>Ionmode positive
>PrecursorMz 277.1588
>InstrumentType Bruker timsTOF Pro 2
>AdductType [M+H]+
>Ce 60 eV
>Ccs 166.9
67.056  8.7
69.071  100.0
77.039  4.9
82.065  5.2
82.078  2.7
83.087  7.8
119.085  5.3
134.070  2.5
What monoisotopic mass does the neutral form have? 276.1508
What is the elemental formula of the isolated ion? C12H25N2O3S+
Major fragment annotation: 83.087 C6H11+; 69.071 C5H9+; 67.056 C5H7+
Deduce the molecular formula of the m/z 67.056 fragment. C5H7+
Precursor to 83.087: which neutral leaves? C6H14N2O3S
MolecularFormula: C12H24N2O3S
double_bond_equivalents: 2
What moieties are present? amide; sulfonamide
Predicted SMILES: CCC1CCC(C(=O)NCC(C)S(N)(=O)=O)CC1
